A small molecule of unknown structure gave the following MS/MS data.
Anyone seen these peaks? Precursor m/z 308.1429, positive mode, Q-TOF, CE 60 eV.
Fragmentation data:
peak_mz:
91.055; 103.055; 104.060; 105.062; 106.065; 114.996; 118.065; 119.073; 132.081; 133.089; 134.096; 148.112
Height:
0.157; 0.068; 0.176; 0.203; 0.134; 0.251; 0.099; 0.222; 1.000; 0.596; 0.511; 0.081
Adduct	[M+H]+
Neutral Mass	307.1354
Formula	C15H21N3O2S
Groups	aniline nitrogen; sulfonamide; benzene ring; pyrazole
Name	1-ethyl-N-methyl-N-[4-(propan-2-yl)phenyl]-1H-pyrazole-5-sulfonamide
Smiles	CCn1nccc1S(=O)(=O)N(C)c1ccc(C(C)C)cc1
